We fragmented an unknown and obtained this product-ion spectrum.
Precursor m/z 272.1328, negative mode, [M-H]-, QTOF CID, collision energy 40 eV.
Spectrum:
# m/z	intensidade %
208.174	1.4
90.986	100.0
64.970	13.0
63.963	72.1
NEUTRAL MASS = 273.1399
PRECURSOR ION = C13H22NO3S-
FRAGMENTS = 90.986 C2H3O2S-, 64.970 HO2S-, 63.963 O2S-
FORMULA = C13H23NO3S
RDBE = 3
GROUPS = amide; sulfone; long alkyl chain
SMILES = O=C(NC1CCCCCCC1)C1CCS(=O)(=O)C1
